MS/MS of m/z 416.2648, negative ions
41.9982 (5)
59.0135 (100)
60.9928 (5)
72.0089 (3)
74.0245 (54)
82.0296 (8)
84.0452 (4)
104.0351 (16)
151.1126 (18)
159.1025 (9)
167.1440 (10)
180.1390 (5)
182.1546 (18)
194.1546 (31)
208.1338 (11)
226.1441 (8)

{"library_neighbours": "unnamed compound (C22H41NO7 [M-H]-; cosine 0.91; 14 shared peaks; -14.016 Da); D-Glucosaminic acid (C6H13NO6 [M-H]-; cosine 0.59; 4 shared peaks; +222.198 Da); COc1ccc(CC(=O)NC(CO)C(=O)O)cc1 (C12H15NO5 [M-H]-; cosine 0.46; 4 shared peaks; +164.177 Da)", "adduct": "[M-H]-", "candidate_formulas": "C20H34F3N5O (+1.3 ppm), C21H39NO7 (-1.4 ppm), C18H39N7S2 (+3.0 ppm), C22H43NO2S2 (-3.5 ppm); 18 CHNOPSFCl formulas within 5 ppm", "formula": "C21H39NO7", "fragments": "194.1546 C12H20NO-; 74.0245 C2H4NO2-; 59.0135 C2H3O2-", "diagnostic_ions": "74.0245 = glycinate; 59.0135 = acetate or sugar cross-ring ion; 41.9982 = cyanate", "class": "Organic acids and derivatives > Carboxylic acids and derivatives > Amino acids, peptides, and analogues", "smiles": "CC(C)CCCCC(CC(=O)NC(CO)C(=O)O)OC(=O)CC(O)CCC(C)C", "instrument": "Orbitrap ID-X", "collision_energy": "NCE 60"}
